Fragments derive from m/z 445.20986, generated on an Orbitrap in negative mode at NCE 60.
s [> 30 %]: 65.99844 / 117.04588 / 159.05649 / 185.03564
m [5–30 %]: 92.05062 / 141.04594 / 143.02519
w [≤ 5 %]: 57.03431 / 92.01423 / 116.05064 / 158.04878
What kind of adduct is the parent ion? [M-H]-. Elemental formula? C22H30N4O6. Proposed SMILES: CC(C)(C)OC(=O)Nc1ccc(-c2cc(C(=O)NCCCCCCC(=O)NO)no2)cc1.
